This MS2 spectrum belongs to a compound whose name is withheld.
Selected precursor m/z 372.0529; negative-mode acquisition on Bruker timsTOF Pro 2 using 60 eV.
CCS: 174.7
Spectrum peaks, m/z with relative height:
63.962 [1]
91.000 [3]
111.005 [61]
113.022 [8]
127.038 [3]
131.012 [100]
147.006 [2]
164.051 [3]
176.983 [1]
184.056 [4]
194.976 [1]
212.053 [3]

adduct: [M-H]-
precursor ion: C16H13F3NO4S-
fragments: 131.012 C6H2F3-; 111.005 C6HF2-
formula: C16H14F3NO4S
rdbe: 9
name: N-[1-(2,3-dihydro-1,4-benzodioxin-6-yl)ethyl]-2,3,4-trifluorobenzene-1-sulfonamide
smiles: CC(NS(=O)(=O)c1ccc(F)c(F)c1F)c1ccc2c(c1)OCCO2
